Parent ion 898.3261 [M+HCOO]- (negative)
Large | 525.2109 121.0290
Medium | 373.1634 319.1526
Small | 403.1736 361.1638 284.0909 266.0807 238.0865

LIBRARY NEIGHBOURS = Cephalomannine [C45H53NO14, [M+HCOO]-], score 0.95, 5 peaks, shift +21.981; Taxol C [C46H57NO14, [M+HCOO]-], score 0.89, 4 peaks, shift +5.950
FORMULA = C47H51NO14
INSTRUMENT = Orbitrap ID-X
COLLISION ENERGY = NCE 15%
